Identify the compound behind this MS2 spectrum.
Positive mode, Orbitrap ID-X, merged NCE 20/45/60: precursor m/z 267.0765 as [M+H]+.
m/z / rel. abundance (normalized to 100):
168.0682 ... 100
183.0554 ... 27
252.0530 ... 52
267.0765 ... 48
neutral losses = CH3 (a methyl radical) to 252.0530
formula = C15H10N2O3
class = Indolonaphthyridine alkaloids
smiles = COc1c(O)c(=O)n2c3ccccc3c3ccnc1c32
name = Nigakinone
main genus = Picrasma
